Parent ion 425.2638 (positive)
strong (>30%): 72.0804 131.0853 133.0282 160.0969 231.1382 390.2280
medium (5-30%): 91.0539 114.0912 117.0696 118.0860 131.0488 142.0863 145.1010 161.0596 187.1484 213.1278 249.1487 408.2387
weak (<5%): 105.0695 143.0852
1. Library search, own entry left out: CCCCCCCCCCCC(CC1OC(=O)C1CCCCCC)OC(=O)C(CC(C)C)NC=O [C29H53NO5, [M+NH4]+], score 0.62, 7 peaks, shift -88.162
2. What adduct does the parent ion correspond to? [M+NH4]+
3. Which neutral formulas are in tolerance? C16H34N5O5P (+0.5 ppm), C22H33NO6 (-2.0 ppm), C19H34FNO7 (-4.8 ppm), C15H30F5N5O2 (-4.9 ppm); 23 CHNOPSFCl formulas within 5 ppm
4. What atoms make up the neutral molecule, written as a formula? C22H33NO6
5. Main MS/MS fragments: 390.2280 C22H32NO5+; 231.1382 C15H19O2+; 160.0969 C7H14NO3+
6. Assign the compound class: Naphthofurans
7. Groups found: ester; lactone; amide; alcohol
8. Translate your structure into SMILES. CC(=O)NC(C(=O)OC1CCC(C)(C)C2CC=C3C(=O)OCC3(O)C12C)C(C)C
9. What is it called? Berkedrimane B
10. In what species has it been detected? Penicillium solitum
11. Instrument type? Orbitrap ID-X
12. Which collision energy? stepped or merged NCE 15/20/60
